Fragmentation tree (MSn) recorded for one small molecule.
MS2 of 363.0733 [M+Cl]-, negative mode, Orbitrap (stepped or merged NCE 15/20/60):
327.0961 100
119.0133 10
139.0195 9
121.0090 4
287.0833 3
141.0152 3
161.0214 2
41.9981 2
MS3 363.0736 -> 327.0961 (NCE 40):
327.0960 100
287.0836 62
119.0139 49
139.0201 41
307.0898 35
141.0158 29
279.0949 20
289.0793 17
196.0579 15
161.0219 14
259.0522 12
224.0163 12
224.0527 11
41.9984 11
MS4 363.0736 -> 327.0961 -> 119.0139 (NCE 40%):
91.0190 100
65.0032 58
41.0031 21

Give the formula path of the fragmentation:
C15H15ClF3N2O3- -(ClH)-> C15H14F3N2O3- -(C8H11F3N2O)-> C7H3O2-
{"formula": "C15H15F3N2O3", "smiles": "O=C(c1cc(O)ccc1C(F)(F)F)N1CCN(C2CC2)C(=O)C1"}
